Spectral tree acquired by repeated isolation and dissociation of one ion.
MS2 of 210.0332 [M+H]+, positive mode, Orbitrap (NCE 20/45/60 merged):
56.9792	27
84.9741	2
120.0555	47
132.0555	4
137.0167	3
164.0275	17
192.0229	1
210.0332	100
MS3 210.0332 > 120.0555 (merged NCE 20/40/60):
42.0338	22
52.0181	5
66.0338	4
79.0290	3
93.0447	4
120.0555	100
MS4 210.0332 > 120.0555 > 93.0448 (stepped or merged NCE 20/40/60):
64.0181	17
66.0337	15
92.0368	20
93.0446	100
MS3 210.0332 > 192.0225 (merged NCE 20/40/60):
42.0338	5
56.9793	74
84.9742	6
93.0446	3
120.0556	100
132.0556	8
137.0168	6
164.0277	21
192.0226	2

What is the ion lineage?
C8H8N3O2S+ -(H2O)-> C8H6N3OS+
{"formula": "C8H7N3O2S", "smiles": "Cn1cc(-c2nc(C(=O)O)cs2)cn1"}
